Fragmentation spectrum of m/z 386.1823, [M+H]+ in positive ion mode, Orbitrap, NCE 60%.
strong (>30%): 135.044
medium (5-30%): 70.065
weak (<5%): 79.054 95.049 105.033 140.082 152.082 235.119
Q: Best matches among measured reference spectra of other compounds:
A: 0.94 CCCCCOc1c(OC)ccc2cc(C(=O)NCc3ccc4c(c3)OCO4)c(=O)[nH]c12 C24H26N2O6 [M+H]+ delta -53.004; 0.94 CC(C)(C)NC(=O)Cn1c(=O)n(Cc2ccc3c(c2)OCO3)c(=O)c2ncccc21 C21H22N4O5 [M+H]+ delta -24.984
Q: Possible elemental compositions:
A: C19H23N5O4 (+0.1 ppm), C11H27N7O6S (+1.7 ppm), C13H24N9O3P (+2.7 ppm), C12H20F5N9 (-3.0 ppm), C20H19N9 (-3.4 ppm); 36 CHNOPSFCl formulas within 5 ppm
Q: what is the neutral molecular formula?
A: C19H23N5O4
Q: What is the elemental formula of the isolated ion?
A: C19H24N5O4+
Q: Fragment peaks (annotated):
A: 135.044 C8H7O2+, 79.054 C6H7+, 70.065 C4H8N+
Q: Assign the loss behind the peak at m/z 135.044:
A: C11H17N5O2
Q: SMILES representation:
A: CN(C)c1cncc(OC2CCN(C(=O)NCc3ccc4c(c3)OCO4)C2)n1
